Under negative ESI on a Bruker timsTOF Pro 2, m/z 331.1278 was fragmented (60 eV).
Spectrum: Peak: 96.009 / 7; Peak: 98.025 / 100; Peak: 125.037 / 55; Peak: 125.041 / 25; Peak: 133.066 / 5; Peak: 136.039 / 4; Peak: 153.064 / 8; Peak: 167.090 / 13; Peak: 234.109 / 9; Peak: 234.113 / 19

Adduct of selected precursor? [M-H]-. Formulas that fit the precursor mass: C10H25N2O8P (+0.7 ppm), C15H19F3N2O3 (+0.9 ppm), C23H21Cl (+5.7 ppm); 61 CHNOPSFCl formulas within 10 ppm. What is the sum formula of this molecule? C15H19F3N2O3. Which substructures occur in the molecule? amide, imide, trifluoromethyl. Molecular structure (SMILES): O=C1CC(N(C(=O)C2CCCC(C(F)(F)F)C2)C2CC2)C(=O)N1.
